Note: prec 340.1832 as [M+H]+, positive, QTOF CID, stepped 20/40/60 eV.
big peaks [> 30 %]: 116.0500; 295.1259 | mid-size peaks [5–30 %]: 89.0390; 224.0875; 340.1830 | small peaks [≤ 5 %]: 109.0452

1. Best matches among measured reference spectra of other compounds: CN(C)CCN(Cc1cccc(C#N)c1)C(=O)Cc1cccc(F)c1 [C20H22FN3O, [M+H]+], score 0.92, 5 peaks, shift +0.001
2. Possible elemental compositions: C20H25N3S (-2.9 ppm), C20H22FN3O (+3.6 ppm), C15H28F2NO3P (-4.6 ppm), C12H26FN5O3S (+5.6 ppm), C17H26FN3OS (-6.3 ppm); 30 CHNOPSFCl formulas within 10 ppm
3. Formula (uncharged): C20H22FN3O
4. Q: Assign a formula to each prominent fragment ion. 295.1259 C18H16FN2O+, 224.0875 C15H11FN+, 116.0500 C8H6N+, 109.0452 C7H6F+, 89.0390 C7H5+
5. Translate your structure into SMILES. CN(C)CCN(Cc1cccc(C#N)c1)C(=O)Cc1ccc(F)cc1
6. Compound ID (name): N-[(3-cyanophenyl)methyl]-N-[2-(dimethylamino)ethyl]-2-(4-fluorophenyl)acetamide
